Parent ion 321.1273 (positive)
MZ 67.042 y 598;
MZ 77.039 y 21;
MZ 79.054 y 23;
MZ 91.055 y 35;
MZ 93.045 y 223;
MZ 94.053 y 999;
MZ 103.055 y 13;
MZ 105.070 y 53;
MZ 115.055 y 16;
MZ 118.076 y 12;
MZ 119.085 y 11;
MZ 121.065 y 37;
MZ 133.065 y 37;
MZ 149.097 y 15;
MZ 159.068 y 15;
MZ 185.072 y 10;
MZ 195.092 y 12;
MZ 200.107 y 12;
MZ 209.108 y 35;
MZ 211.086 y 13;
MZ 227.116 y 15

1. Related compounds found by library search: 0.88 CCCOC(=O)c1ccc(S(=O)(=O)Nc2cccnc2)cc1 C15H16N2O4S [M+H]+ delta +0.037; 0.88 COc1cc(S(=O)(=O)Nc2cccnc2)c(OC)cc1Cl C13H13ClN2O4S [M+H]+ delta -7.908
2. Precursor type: [M+H]+
3. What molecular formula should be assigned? C16H20N2O3S
4. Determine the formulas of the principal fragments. 94.053 C5H6N2+, 93.045 C5H5N2+, 91.055 C7H7+
5. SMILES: COc1ccc(S(=O)(=O)Nc2cccnc2)cc1C(C)(C)C
6. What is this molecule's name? 3-tert-butyl-4-methoxy-N-(pyridin-3-yl)benzene-1-sulfonamide
7. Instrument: Bruker timsTOF Pro 2
8. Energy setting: 60 eV
9. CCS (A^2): 181.5
